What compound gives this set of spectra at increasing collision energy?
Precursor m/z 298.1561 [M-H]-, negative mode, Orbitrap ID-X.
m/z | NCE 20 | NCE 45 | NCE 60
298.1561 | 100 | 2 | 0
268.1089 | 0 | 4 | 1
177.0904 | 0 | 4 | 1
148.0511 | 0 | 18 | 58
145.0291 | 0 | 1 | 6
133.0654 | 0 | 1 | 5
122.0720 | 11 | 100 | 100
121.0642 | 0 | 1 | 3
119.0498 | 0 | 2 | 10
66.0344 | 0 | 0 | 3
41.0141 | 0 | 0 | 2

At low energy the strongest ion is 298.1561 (C17H20N3O2-), but at high energy 122.0720 (C6H8N3-) outgrows it.
Q: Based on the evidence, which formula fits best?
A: C17H21N3O2
Q: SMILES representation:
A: COc1ccc(CC(C)C(=O)Nc2cc(C3CC3)[nH]n2)cc1
